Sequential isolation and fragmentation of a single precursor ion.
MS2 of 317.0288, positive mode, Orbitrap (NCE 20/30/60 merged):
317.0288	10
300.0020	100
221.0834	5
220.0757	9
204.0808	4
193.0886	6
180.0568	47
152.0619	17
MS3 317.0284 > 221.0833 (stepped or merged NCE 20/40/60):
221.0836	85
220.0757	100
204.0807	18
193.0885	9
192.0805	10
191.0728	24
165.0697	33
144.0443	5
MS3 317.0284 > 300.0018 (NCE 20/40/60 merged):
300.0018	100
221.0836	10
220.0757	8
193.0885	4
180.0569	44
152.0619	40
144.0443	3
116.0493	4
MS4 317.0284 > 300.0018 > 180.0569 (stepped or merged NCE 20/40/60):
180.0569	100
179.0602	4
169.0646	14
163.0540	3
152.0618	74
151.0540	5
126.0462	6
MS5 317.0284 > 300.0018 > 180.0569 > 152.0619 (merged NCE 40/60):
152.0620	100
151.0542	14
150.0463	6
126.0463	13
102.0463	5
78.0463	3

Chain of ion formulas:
C15H14BrN2O+ -(BrH3N)-> C15H11NO+
C15H14BrN2O+ -(H3N)-> C15H11BrNO+
ADDUCT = [M+H]+
FORMULA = C15H13BrN2O
SMILES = O=C1NC(C)(c2ccc(Br)cc2)Nc2ccccc21
